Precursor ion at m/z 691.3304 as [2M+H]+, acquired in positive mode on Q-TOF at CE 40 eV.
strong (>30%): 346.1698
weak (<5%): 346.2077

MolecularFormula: C17H23N5OS
